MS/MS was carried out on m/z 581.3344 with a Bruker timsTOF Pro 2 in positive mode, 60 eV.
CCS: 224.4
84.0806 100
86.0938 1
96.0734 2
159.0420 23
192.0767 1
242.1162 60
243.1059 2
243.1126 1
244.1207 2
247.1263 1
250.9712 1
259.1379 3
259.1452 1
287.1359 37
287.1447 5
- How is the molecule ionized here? [2M+H]+
- Neutral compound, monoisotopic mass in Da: 290.1630
- What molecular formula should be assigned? C16H22N2O3
- Key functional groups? phenol, tertiary amine, carbamate, benzene ring, pyrrolidine
- Annotated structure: O=C1OCCN1CCCN1CCCC1c1ccc(O)cc1
